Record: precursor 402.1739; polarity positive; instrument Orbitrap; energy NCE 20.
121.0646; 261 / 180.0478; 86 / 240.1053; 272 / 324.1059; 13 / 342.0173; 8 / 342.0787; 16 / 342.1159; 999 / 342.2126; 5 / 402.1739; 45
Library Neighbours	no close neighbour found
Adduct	[M+H]+
Neutral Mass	401.1661
Formula	C22H27NO4S
Fragments	342.1159 C19H20NO3S+, 240.1053 C12H18NO2S+, 180.0478 C9H10NOS+, 121.0646 C8H9O+
Diagnostic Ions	121.0646 = methoxybenzyl
Groups	ester, amide, methoxy, benzene ring, thiophene
Smiles	CCCOC(=O)c1c(NC(=O)CCc2ccc(OC)cc2)sc2c1CCCC2
